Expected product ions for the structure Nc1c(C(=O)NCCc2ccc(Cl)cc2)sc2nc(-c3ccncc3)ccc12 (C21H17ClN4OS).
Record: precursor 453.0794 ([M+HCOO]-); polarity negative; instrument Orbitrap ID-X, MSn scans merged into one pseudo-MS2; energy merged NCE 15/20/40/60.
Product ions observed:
high (30-100%):
226.0441, 407.0730
mid (5-30%):
41.9982, 269.0492
